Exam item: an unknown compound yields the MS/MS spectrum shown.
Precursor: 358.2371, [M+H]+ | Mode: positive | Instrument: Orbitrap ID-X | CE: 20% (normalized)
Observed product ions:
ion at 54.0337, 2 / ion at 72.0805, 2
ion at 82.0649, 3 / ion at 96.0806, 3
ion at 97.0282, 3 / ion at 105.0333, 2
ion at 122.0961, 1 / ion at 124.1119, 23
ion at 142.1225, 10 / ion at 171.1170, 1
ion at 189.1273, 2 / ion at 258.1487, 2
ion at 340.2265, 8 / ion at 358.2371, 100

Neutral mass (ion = [M+H]+): 358.2371 - 1.0073 = 357.2298 Da.
Candidates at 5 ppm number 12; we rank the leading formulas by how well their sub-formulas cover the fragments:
C22H31NO3 -1.6 ppm, 98%
C15H31N7OS -3.5 ppm, 93%
C17H32ClN5O +0.8 ppm, 87%
C15H28FN7O2 +2.7 ppm, 84%
C16H32N5O2P +1.3 ppm, 83%
Annotation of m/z 97.0282 as C5H5O2+ requires C22H31NO3; C15H31N7OS cannot supply it.
Looks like C22H31NO3 is the answer: fragments fit, -1.6 ppm, RDBE 8.
Main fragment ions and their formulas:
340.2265 C22H30NO2+, loss of water (H2O)
142.1225 C8H16NO+, loss of C14H16O2
124.1119 C8H14N+, loss of C14H18O3
97.0282 C5H5O2+, loss of C17H27NO
82.0649 C5H8N+, loss of C17H24O3
The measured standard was oxybutynin (C22H31NO3), SMILES CCN(CC)CC#CCOC(=O)C(O)(c1ccccc1)C1CCCCC1.
